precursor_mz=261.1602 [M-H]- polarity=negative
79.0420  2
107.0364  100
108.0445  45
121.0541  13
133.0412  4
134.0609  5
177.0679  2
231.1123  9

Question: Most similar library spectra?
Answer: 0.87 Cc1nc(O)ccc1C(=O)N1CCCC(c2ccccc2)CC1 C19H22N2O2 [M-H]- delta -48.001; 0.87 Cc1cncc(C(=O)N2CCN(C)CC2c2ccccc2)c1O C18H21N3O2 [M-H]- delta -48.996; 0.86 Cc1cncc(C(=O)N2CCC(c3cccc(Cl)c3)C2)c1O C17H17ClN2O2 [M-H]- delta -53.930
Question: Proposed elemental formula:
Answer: C15H22N2O2
Question: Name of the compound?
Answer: 3-(2-ethylazepane-1-carbonyl)-5-methylpyridin-4-ol
Question: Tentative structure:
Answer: CCC1CCCCCN1C(=O)c1cncc(C)c1O
Question: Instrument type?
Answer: Bruker timsTOF Pro 2
Question: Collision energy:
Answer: 60 eV
Question: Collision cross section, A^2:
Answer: 173.6
